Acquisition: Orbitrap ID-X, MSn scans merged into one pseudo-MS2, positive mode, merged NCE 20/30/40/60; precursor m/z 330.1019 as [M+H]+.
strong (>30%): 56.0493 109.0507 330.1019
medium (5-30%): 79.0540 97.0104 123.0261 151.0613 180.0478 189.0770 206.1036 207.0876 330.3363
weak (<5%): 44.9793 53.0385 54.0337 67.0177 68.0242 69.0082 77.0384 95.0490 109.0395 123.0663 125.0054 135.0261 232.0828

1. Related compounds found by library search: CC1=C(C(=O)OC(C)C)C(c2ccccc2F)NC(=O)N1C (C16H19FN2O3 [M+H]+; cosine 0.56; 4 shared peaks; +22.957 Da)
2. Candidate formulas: C15H15N5O2S (-0.1 ppm), C7H16F5N5O2S (+0.4 ppm), C13H17FN3O4P (+1.7 ppm), C10H18F3N5S2 (-2.9 ppm), C14H19NO6S (+4.0 ppm); 29 CHNOPSFCl formulas within 5 ppm
3. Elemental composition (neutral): C15H15N5O2S
4. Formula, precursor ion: C15H16N5O2S+
5. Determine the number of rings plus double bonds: 11
6. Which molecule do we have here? 1-[3-({5-methyl-[1,2,4]triazolo[1,5-a]pyrimidin-7-yl}oxy)azetidin-1-yl]-2-(thiophen-3-yl)ethan-1-one
7. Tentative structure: Cc1cc(OC2CN(C(=O)Cc3ccsc3)C2)n2ncnc2n1
